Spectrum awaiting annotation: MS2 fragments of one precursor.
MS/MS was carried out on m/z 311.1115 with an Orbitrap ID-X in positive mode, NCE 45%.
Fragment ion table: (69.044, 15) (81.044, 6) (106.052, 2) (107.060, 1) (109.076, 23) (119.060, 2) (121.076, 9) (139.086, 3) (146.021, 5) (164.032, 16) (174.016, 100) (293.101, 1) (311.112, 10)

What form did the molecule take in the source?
[M+H]+
Ion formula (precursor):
C14H14F3N4O+
Which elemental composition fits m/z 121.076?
C7H9N2+
The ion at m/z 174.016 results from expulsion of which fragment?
C7H11N3
Composition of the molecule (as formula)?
C14H13F3N4O
Hydrogen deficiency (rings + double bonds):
9
Enter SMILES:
O=C(c1ccc(C(F)(F)F)nc1)N1CC(Cn2ccnc2)C1
